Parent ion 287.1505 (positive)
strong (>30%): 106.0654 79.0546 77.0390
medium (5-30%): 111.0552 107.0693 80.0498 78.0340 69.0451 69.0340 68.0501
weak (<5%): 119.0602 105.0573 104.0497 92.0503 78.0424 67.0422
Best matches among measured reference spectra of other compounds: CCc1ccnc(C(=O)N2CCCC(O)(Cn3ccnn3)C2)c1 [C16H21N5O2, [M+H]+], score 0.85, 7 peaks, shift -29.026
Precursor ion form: [M+H]+
Which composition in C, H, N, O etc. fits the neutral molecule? C15H18N4O2
Fragment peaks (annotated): 106.0654 C7H8N+, 77.0390 C6H5+, 69.0451 C3H5N2+
What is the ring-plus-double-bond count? 9
Q: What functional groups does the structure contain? amide; alcohol; pyrazole
Connectivity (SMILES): O=C(NC1CC(O)C1n1cccn1)c1[nH]ccc1C1CC1
Which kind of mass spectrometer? Bruker timsTOF Pro 2
Which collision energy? 60 eV
CCS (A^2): 164.4
